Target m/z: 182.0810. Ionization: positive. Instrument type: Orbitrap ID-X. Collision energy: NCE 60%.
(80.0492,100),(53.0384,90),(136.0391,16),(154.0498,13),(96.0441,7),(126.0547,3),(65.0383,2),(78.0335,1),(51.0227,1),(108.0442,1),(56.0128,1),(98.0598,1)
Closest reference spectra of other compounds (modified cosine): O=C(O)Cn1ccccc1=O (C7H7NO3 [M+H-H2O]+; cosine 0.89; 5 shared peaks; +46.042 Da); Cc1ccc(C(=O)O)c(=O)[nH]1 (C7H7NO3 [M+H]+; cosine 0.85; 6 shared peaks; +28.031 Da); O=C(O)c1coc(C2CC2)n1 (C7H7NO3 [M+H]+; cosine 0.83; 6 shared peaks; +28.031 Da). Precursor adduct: [M+H]+. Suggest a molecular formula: C9H11NO3. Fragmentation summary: 154.0498 C7H8NO3+; 136.0391 C7H6NO2+; 126.0547 C6H8NO2+; 96.0441 C5H6NO+; 80.0492 C5H6N+. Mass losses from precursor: C2H4 (ethylene) to 154.0498, C2H6O (ethanol) to 136.0391. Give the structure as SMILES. CCOc1nccc(C)c1C(=O)O.
